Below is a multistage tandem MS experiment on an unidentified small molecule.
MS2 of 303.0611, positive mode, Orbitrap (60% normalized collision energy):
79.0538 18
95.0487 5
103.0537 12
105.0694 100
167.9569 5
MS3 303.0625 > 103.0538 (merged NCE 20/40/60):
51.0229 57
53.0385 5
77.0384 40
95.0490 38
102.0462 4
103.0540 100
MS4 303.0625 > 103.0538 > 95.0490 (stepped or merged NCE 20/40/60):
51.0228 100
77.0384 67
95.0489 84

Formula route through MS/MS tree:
C15H15N2OS2+ -(C7H8N2OS2)-> C8H7+
{"adduct": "[M+H]+", "formula": "C15H14N2OS2", "smiles": "c1ccc(CCSc2nc3ccsc3c(=O)n2C)cc1", "name": "3-methyl-2-[(2-phenylethyl)sulfanyl]-3H,4H-thieno[3,2-d]pyrimidin-4-one"}
